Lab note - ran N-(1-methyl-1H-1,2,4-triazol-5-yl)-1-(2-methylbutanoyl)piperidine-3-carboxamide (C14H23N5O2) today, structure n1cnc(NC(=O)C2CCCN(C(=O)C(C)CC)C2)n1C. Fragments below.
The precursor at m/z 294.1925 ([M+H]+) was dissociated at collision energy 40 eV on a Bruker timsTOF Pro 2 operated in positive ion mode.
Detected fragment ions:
  mz 84.0811, h 777
  mz 99.0669, h 851
  mz 100.0748, h 100
  mz 111.0671, h 219
  mz 112.0762, h 1000
  mz 125.0462, h 68
  mz 168.1391, h 36
  mz 181.1093, h 50
  mz 193.1091, h 36
  mz 210.1350, h 237
